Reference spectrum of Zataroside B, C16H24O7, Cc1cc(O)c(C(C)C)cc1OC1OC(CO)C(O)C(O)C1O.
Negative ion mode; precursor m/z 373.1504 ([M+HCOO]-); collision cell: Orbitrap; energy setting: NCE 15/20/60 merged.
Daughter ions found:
44.998 58
71.014 10
101.024 10
149.061 34
161.046 47
164.084 100
165.092 39
327.143 97
